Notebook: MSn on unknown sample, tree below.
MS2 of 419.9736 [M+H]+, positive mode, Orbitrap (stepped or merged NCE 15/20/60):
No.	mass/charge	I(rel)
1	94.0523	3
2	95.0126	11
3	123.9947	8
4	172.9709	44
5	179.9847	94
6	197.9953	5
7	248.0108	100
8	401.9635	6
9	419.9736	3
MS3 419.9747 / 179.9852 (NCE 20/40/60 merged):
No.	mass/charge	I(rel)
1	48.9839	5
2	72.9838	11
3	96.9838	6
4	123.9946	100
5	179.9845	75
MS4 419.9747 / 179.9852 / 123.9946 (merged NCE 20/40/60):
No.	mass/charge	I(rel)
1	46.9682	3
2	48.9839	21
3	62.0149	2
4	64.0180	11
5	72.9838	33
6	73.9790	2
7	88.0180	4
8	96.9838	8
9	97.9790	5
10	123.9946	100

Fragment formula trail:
C17H12BrClN3O3+, minus C9H9BrN2O gives C8H3ClNO2+, minus C2O2 gives C6H3ClN+
Q: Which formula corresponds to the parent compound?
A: C17H11BrClN3O3
Q: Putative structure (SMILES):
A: O=C(Nc1ccc(Cl)cc1C(=O)Nc1ccc(Br)cn1)c1ccco1
Q: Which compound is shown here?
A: N-(2-{[(5-bromo-2-pyridinyl)amino]carbonyl}-4-chlorophenyl)-2-furamide
